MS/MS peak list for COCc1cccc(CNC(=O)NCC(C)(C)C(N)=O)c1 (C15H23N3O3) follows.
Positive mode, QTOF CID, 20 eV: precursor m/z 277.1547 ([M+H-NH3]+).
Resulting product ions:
Ion m/z = 135.081,105.070,157.102,277.155,100.076,217.134,145.102,249.160
rel. int. = 100,87,59,58,47,43,30,23
assignment = C9H11O+,C8H9+,-,C15H21N2O3+,C5H10NO+,C13H17N2O+,-,C14H21N2O2+
Ion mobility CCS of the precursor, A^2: 162.4
